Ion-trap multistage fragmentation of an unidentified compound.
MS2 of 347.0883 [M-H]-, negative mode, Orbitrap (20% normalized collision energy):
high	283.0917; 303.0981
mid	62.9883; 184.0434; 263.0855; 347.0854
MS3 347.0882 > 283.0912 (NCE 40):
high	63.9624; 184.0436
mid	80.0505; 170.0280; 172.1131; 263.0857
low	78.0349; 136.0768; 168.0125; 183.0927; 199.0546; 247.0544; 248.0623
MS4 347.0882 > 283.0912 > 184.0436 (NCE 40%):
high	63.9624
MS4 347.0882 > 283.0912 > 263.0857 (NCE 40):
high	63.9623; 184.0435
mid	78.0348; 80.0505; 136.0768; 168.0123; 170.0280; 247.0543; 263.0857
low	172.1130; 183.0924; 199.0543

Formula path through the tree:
C14H17F2N2O4S- -(CHFO2)-> C13H16FN2O2S- -(C5H6FN)-> C8H10NO2S-
C14H17F2N2O4S- -(CHFO2)-> C13H16FN2O2S- -(FH)-> C13H15N2O2S-
Determine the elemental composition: C14H18F2N2O4S
Give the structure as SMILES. CN(C)c1cccc(S(=O)(=O)N2CCC(F)(F)C(C(=O)O)C2)c1
